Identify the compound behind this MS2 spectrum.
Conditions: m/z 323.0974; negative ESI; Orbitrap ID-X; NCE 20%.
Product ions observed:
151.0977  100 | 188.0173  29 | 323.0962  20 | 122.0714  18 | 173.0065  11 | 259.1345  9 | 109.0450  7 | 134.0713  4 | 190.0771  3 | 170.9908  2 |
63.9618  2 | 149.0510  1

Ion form [M-H]-; neutral M computed as 323.0974 + 1.0073 = 324.1047.
Formula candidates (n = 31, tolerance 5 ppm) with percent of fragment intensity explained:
C11H15F3N4O4 +0.4 ppm, 76%
C14H17FN4O2S -2.9 ppm, 100%
C12H11F3N8 -3.7 ppm, 93%
C14H14F2N4O3 +3.9 ppm, 93%
C12H16F4N4S +4.6 ppm, 78%
m/z 63.9618 cannot arise from C12H11F3N8, but from C14H17FN4O2S it is readily O2S-.
Result: C14H17FN4O2S explains the most MS/MS signal at -2.9 ppm, RDBE 8.
Peak-by-peak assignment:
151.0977 C7H11N4-, loss of C7H5FO2S
134.0713 C7H8N3-, loss of C7H8FNO2S
122.0714 C6H8N3-, loss of C8H8FNO2S
109.0450 C7H6F-, loss of C7H10N4O2S
Observed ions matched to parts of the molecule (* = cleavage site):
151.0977 *N1CCCC1c1n[nH]c(C)n1
134.0713 *CCCC(*)c1n[nH]c(C)n1
122.0714 *CCC(*)c1n[nH]c(C)n1
109.0450 *Cc1cccc(F)c1
Identified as 3-{1-[(3-FLUOROPHENYL)METHANESULFONYL]PYRROLIDIN-2-YL}-5-METHYL-4H-1,2,4-TRIAZOLE (C14H17FN4O2S); SMILES: Cc1nc(C2CCCN2S(=O)(=O)Cc2cccc(F)c2)n[nH]1
Because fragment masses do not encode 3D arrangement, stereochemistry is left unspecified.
